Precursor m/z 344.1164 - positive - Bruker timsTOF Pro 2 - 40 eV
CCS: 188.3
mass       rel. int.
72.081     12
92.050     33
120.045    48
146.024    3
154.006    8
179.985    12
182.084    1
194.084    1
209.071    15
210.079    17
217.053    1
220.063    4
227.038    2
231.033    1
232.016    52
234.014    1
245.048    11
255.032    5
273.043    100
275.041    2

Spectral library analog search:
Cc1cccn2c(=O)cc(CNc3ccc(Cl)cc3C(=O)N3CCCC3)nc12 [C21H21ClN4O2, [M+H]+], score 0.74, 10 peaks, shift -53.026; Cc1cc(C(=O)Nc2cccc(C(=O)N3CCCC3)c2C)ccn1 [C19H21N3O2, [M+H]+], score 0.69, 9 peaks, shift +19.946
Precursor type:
[M+H]+
Which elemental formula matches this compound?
C18H18ClN3O2
Can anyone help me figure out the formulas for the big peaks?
273.043 C14H10ClN2O2+; 245.048 C13H10ClN2O+; 232.016 C12H7ClNO2+; 209.071 C13H9N2O+; 179.985 C8H3ClNO2+; 120.045 C7H6NO+; 92.050 C6H6N+; 72.081 C4H10N+
Losses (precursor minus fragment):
C4H9N (pyrrolidine) to 273.043
SMILES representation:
Cc1ncccc1C(=O)Nc1cc(Cl)ccc1C(=O)N1CCCC1
